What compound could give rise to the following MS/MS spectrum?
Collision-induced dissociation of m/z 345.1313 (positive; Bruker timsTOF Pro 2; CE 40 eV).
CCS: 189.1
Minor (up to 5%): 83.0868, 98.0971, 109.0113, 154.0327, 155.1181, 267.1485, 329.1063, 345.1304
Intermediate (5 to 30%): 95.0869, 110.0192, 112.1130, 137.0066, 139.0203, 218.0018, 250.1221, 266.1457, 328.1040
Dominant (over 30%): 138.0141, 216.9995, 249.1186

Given [M+H]+, one obtains M = 345.1313 - 1.0073 = 344.1240 Da.
The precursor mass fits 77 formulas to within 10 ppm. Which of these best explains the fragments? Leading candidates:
C13H24ClF2N2O2P +2.4 ppm, 81%
C13H18F2N6OS +2.7 ppm, 90%
C15H24N2O3S2 +3.5 ppm, 93%
C11H20F3N4O3P +4.4 ppm, 87%
C9H18F2N6O6 -4.5 ppm, 80%
Candidate C15H24N2O3S2 preferred (+3.5 ppm, RDBE 5); candidates such as C13H18F2N6OS achieve the same coverage only with more heteroatom kinds.
Going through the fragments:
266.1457 C14H22N2OS+, loss of CH3O2S
249.1186 C14H19NOS+, loss of CH6NO2S
216.9995 C8H9O3S2+, loss of C7H16N2
138.0141 C7H6OS+, loss of C8H19N2O2S
112.1130 C7H14N+, loss of C8H11NO3S2
Result: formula C15H24N2O3S2, SMILES Cc1sc(C(=O)N2CCCC(C)C2CN)cc1CS(C)(=O)=O
